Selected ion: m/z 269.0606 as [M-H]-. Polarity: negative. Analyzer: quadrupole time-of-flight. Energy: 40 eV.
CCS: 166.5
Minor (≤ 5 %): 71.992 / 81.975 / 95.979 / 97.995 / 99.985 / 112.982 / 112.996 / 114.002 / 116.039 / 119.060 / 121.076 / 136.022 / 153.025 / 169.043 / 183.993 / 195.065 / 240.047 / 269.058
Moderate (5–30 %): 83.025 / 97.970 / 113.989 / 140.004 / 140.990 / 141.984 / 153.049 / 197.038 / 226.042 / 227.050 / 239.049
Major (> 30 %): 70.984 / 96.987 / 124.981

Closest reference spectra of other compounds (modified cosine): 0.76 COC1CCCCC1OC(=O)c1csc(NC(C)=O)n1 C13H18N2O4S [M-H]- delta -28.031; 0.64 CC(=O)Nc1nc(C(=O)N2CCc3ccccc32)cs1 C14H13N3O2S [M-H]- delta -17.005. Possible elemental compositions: C11H14N2O4S (+1.7 ppm), C14H13F3S (-4.2 ppm), C13H16Cl2N2 (-4.4 ppm), C12H7FN6O (+5.0 ppm), C13H12F2O4 (-9.2 ppm); 39 CHNOPSFCl formulas within 10 ppm. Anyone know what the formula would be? C11H14N2O4S. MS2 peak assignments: 227.050 C9H11N2O3S-; 226.042 C9H10N2O3S-; 197.038 C8H9N2O2S-; 124.981 C4HN2OS-; 96.987 C3HN2S-. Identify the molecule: (3-methyloxetan-3-yl)methyl 2-acetamido-1,3-thiazole-4-carboxylate. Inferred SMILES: C(=O)(OCC1(C)COC1)c1csc(NC(C)=O)n1.
